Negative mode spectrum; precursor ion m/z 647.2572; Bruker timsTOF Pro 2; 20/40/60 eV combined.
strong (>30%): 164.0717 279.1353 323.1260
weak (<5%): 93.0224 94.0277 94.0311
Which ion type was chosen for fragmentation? [2M-H]-. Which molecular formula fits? C15H20N2O6. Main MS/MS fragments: 323.1260 C15H19N2O6-, 279.1353 C14H19N2O4-, 164.0717 C9H10NO2-. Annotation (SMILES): COCCC(NC(=O)c1ccnc(OC2CCOC2)c1)C(=O)O.
